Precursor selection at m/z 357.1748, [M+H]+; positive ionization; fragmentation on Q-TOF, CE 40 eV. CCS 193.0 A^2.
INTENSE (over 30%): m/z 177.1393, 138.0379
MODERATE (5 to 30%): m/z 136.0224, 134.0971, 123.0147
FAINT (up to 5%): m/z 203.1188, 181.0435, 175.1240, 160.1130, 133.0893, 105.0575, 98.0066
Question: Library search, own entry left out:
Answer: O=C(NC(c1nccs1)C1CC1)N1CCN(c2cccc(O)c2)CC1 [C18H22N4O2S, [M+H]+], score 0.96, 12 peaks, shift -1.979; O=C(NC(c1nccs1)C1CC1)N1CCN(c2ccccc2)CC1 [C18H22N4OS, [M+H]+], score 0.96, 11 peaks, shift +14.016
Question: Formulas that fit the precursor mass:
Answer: C20H30Cl2O (+0.4 ppm), C19H24N4OS (+1.2 ppm), C16H25FN4O2S (-2.0 ppm), C19H29FOS2 (+8.8 ppm); 60 CHNOPSFCl formulas within 10 ppm
Question: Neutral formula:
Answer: C19H24N4OS
Question: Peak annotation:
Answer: 177.1393 C11H17N2+, 138.0379 C7H8NS+, 136.0224 C7H6NS+
Question: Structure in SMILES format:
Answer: Cc1cccc(N2CCN(C(=O)NC(c3nccs3)C3CC3)CC2)c1
